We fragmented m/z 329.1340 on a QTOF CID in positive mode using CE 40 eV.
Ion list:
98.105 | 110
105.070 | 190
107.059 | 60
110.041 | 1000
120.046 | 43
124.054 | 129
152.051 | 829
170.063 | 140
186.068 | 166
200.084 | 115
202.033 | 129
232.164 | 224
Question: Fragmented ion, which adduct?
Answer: [M+H]+
Question: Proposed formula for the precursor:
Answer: C15H22FN2O3S+
Question: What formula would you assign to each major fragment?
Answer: 202.033 C8H9FNO2S+, 152.051 C8H7FNO+, 110.041 C6H5FN+
Question: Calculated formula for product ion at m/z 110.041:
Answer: C6H5FN+
Question: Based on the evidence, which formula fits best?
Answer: C15H21FN2O3S
Question: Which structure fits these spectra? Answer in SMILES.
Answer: C1CC(NS(=O)(=O)c2ccc(F)c(NC(C)=O)c2)CCC1C
